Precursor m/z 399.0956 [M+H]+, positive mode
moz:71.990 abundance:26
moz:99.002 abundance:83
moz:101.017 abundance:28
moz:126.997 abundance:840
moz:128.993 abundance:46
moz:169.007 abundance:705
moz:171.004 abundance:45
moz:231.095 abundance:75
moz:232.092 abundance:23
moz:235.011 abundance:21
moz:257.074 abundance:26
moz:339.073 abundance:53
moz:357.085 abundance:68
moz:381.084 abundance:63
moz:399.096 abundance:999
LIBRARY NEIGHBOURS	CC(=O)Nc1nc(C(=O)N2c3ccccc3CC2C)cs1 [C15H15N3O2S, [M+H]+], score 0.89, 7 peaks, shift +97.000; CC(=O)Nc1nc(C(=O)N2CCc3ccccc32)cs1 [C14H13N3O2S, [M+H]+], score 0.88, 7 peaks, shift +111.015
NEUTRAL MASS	398.0871
CANDIDATE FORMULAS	C16H17ClF2N6S (-2.2 ppm), C10H16ClF5N6O3 (-2.3 ppm), C11H20F2O13 (+2.8 ppm), C19H18N4O2S2 (+3.0 ppm), C20H21Cl2FO3 (+7.9 ppm); 219 CHNOPSFCl formulas within 10 ppm
FORMULA	C19H18N4O2S2
FRAGMENTS	381.084 C19H17N4OS2+, 357.085 C17H17N4OS2+, 339.073 C17H15N4S2+, 231.095 C13H15N2S+, 169.007 C6H5N2O2S+, 126.997 C4H3N2OS+, 99.002 C3H3N2S+
SMILES	CC(=O)Nc1nc(C(=O)Nc2nc3c(s2)CC(c2ccccc2)CC3)cs1
INSTRUMENT	Bruker timsTOF Pro 2
COLLISION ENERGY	stepped 20/40/60 eV
CCS	201.4
